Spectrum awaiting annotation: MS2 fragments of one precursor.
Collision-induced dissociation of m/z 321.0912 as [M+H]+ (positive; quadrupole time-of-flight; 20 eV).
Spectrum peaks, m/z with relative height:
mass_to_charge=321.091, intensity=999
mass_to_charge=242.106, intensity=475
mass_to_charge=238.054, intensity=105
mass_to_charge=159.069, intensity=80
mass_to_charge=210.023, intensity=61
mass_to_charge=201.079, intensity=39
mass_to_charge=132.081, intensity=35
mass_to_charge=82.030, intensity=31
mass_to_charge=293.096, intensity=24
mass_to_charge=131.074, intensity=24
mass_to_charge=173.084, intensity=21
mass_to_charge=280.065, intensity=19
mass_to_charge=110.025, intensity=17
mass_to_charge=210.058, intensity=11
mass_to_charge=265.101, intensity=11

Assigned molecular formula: C15H16N2O4S
Propose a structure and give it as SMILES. c1(C)cc(C(=O)N2CCCc3cc(S(C)(=O)=O)ccc32)on1
